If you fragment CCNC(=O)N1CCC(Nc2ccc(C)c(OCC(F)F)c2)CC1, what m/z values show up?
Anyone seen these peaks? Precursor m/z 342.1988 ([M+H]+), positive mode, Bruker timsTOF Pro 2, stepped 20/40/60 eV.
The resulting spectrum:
tall, 30-100%: [84.0807,155.1185,269.1099,297.1411,342.1988]
medium, 5-30%: [148.0761,198.0730,212.0884,213.0963,226.1046]
